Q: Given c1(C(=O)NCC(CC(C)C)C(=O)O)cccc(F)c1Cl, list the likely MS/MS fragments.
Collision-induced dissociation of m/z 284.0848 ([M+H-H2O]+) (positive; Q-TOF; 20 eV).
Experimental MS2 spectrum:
strong (>30%): 93.0704 [C7H9+] 111.0813 [C7H11O+] 156.9860 [C7H3ClFO+]
medium (5-30%): 83.0851 [C6H11+] 91.0555 123.0562 284.0869 [C14H16ClFNO2+]
weak (<5%): 121.0650 145.1018 186.0113 [C8H6ClFNO+]
